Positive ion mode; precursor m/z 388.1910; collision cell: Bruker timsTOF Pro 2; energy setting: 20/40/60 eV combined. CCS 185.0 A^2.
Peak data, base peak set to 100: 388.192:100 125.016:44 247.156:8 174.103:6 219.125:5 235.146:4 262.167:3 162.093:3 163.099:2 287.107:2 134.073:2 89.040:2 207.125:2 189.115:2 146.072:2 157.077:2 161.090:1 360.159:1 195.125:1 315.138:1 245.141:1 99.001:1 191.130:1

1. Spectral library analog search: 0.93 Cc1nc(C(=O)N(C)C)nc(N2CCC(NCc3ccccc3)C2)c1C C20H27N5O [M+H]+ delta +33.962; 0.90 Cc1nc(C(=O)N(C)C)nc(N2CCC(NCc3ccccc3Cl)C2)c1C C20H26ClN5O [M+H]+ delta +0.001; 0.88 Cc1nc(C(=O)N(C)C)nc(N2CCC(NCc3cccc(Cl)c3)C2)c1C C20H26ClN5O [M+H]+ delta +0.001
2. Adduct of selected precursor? [M+H]+
3. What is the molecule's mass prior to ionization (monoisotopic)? 387.1826
4. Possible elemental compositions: C25H25NO3 (+0.7 ppm), C20H26ClN5O (+2.9 ppm), C16H30N5O2PS (-5.3 ppm), C17H30ClN5OS (-5.8 ppm), C16H28F3NO6 (-8.1 ppm); 76 CHNOPSFCl formulas within 10 ppm
5. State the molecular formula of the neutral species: C20H26ClN5O
6. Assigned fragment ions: 174.103 C10H12N3+, 125.016 C7H6Cl+
7. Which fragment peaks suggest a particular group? 125.016 = chlorobenzyl
8. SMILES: Cc1nc(C(=O)N(C)C)nc(N2CCC(NCc3ccc(Cl)cc3)C2)c1C
